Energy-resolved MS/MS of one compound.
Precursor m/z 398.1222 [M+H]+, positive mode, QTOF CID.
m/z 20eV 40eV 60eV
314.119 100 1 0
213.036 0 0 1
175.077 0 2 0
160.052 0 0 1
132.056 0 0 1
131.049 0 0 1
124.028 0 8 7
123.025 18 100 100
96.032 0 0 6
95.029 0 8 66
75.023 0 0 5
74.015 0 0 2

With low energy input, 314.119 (C18H17FNO3+) is the prominent product ion; with high energy input, 123.025 (C7H4FO+) is.
Q: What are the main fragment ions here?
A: 314.119 C18H17FNO3+; 123.025 C7H4FO+; 95.029 C6H4F+
Q: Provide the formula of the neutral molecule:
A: C22H20FNO3S
Q: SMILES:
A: COc1cc2c(cc1OC)C(c1cccs1)N(C(=O)c1ccc(F)cc1)CC2
